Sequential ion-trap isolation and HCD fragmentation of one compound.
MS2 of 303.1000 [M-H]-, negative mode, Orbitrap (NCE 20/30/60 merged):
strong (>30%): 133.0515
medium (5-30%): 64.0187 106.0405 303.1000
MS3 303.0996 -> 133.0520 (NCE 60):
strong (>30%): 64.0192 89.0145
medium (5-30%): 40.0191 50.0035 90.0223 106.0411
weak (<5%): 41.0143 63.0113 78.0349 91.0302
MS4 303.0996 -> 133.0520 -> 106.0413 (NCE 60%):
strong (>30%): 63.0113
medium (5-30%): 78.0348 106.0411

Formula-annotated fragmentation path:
C16H11N6O- -(C10H6N2O)-> C6H5N4- -(CHN)-> C5H4N3-
What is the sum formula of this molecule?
C16H12N6O
Structural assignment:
Cc1nnc2ccc(C(=O)Nc3cccc4ncccc34)nn12
